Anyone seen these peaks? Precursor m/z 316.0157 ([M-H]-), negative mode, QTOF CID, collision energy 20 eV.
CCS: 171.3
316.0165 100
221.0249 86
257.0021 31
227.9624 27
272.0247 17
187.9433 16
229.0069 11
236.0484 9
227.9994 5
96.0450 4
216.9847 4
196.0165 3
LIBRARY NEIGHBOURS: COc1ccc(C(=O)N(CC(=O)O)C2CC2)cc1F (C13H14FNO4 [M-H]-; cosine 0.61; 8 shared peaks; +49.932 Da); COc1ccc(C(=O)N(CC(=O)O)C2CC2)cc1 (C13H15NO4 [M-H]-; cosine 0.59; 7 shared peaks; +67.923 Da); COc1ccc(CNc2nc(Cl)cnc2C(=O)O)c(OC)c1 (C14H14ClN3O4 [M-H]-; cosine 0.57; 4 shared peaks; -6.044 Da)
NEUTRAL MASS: 317.0222
FORMULA: C13H13Cl2NO4
GROUPS: carboxylic acid, amide, methoxy, benzene ring, aryl chloride
SMILES: COc1c(Cl)cc(C(=O)N(CC(=O)O)C2CC2)cc1Cl
NAME: 2-[N-cyclopropyl-1-(3,5-dichloro-4-methoxyphenyl)formamido]acetic acid
